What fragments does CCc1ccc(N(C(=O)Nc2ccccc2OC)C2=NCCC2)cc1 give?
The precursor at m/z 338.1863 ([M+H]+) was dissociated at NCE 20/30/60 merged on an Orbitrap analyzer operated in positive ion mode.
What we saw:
[
189.138 <100>
338.186 <27>
172.112 <9>
174.115 <7>
68.049 <5>
144.081 <2>
143.073 <2>
]
